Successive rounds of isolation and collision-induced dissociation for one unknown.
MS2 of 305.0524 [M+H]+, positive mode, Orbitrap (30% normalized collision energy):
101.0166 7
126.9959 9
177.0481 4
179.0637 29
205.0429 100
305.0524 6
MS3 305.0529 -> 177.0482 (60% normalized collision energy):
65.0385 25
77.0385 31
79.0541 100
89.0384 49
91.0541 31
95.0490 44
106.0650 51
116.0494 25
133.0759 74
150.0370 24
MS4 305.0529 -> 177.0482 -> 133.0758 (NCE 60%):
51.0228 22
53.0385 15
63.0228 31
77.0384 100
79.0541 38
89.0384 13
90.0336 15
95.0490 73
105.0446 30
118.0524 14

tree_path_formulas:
C13H13N4OS2+ -(C4H4N2OS)-> C9H9N2S+ -(CS)-> C8H9N2+
{"formula": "C13H12N4OS2", "smiles": "Cc1cc(C)c2c(N)c(C(=O)Nc3nccs3)sc2n1"}
